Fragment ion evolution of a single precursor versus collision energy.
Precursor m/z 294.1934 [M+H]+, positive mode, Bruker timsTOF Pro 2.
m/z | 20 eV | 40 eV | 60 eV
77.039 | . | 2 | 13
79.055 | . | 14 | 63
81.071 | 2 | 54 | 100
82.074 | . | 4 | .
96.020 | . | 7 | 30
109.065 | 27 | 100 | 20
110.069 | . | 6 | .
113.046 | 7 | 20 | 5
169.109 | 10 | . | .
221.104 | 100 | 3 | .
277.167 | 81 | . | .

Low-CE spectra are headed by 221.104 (C10H13N4O2+); high-CE spectra are headed by 81.071 (C6H9+).
{"fragments": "277.167 C14H21N4O2+; 221.104 C10H13N4O2+; 169.109 C7H13N4O+; 113.046 C3H5N4O+; 109.065 C7H9O+; 96.020 C3H2N3O+; 81.071 C6H9+; 79.055 C6H7+", "formula": "C14H23N5O2", "name": "1-tert-butyl-N-(2-carbamoylcyclohexyl)-1H-1,2,4-triazole-3-carboxamide", "smiles": "CC(C)(C)n1cnc(C(=O)NC2CCCCC2C(N)=O)n1"}
